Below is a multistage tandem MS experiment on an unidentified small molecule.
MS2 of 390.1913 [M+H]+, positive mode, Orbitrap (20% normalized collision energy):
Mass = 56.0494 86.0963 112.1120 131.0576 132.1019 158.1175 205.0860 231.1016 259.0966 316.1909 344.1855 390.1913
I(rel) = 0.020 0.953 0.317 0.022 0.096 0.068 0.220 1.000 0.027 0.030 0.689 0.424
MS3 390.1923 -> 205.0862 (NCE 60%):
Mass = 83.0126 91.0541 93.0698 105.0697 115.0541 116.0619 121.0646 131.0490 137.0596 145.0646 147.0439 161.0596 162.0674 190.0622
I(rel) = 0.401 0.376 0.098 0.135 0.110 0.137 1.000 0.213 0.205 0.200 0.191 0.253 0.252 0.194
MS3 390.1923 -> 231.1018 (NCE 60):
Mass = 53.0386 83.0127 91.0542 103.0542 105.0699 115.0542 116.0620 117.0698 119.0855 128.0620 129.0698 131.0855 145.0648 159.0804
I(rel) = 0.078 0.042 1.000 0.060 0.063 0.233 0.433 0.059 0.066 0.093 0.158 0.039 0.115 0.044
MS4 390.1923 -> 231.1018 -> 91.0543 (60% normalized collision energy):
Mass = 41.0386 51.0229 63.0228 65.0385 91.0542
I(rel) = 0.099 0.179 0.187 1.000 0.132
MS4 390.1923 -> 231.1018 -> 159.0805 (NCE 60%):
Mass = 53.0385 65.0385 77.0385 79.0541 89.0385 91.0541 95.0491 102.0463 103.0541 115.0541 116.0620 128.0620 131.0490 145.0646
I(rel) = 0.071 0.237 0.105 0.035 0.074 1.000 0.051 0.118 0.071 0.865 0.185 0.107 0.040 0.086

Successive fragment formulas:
C21H28NO6+ -(C9H15NO3)-> C12H13O3+
C21H28NO6+ -(C7H13NO3)-> C14H15O3+ -(C3H4O2)-> C11H11O+
Q: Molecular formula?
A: C21H27NO6
Q: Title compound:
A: EiM07-16861
Q: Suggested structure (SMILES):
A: o1c(=O)cc(CC)c2ccc(OC(C)C(=O)NC(CC(C)C)C(=O)O)c(C)c12
